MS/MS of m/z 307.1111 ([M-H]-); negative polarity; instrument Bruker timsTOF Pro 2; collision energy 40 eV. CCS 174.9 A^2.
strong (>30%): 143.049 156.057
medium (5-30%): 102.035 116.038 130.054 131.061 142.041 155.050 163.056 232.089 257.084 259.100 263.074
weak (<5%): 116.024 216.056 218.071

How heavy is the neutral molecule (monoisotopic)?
308.1186
PRECURSOR_FORMULA:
C16H12FN6-
Identify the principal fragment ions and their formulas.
263.074 C15H8FN4-, 142.041 C8H4N3-, 131.061 C8H7N2-, 102.035 C7H4N-
Note: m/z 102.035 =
C7H4N-
m/z 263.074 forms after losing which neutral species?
CH4N2
Give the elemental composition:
C16H13FN6
Equivalents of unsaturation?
13
Does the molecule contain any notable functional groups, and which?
aniline nitrogen; nitrile; benzene ring; aryl fluoride
Translate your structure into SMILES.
Cc1nnnn1-c1cc(NCc2cccc(C#N)c2)ccc1F
